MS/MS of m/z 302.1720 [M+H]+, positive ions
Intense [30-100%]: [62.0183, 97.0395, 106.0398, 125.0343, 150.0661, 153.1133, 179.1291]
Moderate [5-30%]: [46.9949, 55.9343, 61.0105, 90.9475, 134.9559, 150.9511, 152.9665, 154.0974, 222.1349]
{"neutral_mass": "301.1651", "formula": "C14H19N7O", "precursor_ion": "C14H20N7O+", "fragments": "179.1291 C9H15N4+, 153.1133 C7H13N4+, 150.0661 C7H8N3O+, 106.0398 C5H4N3+", "groups": "amide", "smiles": "CC1CN(C(=O)c2cn(CC3CCC3)nn2)c2ncnn2C1", "instrument": "Orbitrap ID-X", "collision_energy": "60% (normalized)"}
